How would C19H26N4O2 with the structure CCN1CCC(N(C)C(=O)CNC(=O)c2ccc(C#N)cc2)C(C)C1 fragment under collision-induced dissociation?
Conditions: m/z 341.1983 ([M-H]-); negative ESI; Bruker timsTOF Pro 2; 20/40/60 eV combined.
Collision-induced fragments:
+++, over 30%:
141.0466 [C9H5N2-], 185.0360 [C10H5N2O2-], 341.1993 [C19H25N4O2-]
++, 5 to 30%:
102.0362 [C7H4N-]
CCS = 185.2
